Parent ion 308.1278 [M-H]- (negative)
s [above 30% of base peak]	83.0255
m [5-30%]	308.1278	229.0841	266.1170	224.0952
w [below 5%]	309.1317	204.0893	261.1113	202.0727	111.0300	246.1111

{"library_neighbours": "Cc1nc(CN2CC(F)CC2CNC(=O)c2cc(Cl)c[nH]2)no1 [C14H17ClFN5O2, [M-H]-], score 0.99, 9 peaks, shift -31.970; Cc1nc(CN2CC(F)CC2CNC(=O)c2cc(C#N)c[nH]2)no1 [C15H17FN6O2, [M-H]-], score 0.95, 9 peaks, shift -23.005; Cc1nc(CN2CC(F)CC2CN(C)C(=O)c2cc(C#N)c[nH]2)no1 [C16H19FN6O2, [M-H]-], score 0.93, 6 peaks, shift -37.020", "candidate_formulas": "C12H16FN7O2 (+0.4 ppm), C17H21F2NS (-3.9 ppm), C10H15F4N7 (+8.3 ppm); 33 CHNOPSFCl formulas within 10 ppm", "formula": "C12H16FN7O2", "fragments": "266.1170 C10H13FN7O-; 224.0952 C9H11FN5O-; 83.0255 C3H3N2O-", "smiles": "Cc1nc(CN2CC(F)CC2CNC(=O)c2c[nH]nn2)no1", "instrument": "Bruker timsTOF Pro 2", "collision_energy": "20 eV", "ccs": "168.0"}
